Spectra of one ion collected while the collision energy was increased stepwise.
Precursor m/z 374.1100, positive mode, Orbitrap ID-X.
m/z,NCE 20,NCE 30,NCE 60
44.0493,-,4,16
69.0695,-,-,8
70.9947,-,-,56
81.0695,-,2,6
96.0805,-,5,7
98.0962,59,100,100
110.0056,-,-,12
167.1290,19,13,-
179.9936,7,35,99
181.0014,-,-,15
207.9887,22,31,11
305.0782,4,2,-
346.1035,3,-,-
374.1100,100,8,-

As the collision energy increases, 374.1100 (C17H20N5OS2+) gives way to 98.0962 (C6H12N+) as the dominant ion.
adduct: [M+H]+
formula: C17H19N5OS2
smiles: O=C(Cc1csc(-c2cccs2)n1)N1CCC(Cn2ccnn2)CC1
name: 2-[2-(thiophen-2-yl)-1,3-thiazol-4-yl]-1-{4-[(1H-1,2,3-triazol-1-yl)methyl]piperidin-1-yl}ethan-1-one
